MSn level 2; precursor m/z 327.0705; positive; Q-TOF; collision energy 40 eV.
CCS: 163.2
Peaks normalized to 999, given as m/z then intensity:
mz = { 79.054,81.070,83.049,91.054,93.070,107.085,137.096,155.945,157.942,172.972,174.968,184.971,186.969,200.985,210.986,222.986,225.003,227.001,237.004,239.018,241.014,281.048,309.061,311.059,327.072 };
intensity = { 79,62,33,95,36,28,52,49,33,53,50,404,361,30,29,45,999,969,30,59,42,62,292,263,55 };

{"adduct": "[M+H]+", "formula": "C14H19BrN2O2", "smiles": "OC1CCOCC1C1CCCN1c1ccc(Br)cn1"}
